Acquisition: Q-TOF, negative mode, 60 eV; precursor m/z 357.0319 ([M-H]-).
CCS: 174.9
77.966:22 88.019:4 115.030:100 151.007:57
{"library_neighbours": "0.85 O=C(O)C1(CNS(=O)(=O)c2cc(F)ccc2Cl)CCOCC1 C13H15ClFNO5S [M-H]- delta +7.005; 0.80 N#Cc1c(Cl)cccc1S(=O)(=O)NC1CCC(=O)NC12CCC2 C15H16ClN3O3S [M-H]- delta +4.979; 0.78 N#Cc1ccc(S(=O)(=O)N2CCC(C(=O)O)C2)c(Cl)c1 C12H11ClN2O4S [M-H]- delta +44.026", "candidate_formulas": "C14H15ClN2O5S (+0.4 ppm), C17H11ClF4O2 (+2.3 ppm), C15H10N4O5S (+5.5 ppm), C11H15FO10S (+6.1 ppm), C9H13Cl2FN6O4 (+9.0 ppm); 162 CHNOPSFCl formulas within 10 ppm", "formula": "C14H15ClN2O5S", "precursor_ion": "C14H14ClN2O5S-", "rdbe": "8", "groups": "carboxylic acid; nitrile; sulfonamide; benzene ring; aryl chloride", "smiles": "N#Cc1ccc(S(=O)(=O)NCC2(C(=O)O)CCOCC2)c(Cl)c1"}
